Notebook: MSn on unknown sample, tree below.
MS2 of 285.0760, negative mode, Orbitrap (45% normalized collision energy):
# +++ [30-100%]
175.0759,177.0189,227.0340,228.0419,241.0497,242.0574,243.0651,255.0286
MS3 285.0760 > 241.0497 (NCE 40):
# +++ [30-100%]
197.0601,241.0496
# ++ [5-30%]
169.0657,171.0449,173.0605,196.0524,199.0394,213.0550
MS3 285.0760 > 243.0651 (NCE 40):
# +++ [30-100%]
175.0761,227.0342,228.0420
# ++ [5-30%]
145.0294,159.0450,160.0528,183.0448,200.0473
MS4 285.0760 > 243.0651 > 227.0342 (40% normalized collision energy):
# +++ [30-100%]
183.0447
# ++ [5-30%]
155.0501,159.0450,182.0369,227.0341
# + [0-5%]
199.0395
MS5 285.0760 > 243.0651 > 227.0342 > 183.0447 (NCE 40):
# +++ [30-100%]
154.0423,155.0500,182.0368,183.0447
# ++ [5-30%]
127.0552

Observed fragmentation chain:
C16H13O5- -(C2H4O)-> C14H9O4-
C16H13O5- -(C2H2O)-> C14H11O4- -(CH4)-> C13H7O4- -(CO2)-> C12H7O2-
adduct: [M-H]-
formula: C16H14O5
class: Neoflavans
name: (4R)-5,7-dihydroxy-4-(4-methoxyphenyl)-3,4-dihydro-2H-1-benzopyran-2-one
smiles: COc1ccc(C2CC(=O)Oc3cc(O)cc(O)c32)cc1
